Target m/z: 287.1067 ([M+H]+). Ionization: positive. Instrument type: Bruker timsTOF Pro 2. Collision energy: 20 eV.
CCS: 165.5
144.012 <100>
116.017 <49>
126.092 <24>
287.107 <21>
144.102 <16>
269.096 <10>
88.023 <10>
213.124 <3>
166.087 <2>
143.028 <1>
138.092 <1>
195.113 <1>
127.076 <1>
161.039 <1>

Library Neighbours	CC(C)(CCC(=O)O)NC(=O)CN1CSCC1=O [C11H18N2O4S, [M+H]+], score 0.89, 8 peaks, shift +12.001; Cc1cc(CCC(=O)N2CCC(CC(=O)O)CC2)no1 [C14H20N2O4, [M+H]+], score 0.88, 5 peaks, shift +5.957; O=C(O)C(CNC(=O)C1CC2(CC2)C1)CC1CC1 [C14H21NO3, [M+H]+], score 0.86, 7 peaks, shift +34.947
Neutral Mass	286.0987
Formula	C12H18N2O4S
Smiles	O=C(CN1CSCC1=O)NC1CCC(C(=O)O)CC1
